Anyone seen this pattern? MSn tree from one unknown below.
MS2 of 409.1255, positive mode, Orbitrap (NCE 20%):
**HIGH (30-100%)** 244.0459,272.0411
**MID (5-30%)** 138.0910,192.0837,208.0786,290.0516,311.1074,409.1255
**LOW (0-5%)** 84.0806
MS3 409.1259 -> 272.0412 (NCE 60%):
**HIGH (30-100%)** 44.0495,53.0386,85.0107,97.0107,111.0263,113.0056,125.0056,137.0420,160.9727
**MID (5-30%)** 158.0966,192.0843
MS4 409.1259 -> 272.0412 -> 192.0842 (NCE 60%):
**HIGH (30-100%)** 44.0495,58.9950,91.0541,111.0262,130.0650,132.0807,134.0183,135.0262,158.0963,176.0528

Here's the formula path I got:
C19H25N2O4S2+ -(C8H11NO)-> C11H14NO3S2+
adduct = [M+H]+
formula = C19H24N2O4S2
smiles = COc1ccc(NC(=O)C2CCCN(S(=O)(=O)c3ccc(C)s3)C2)cc1C
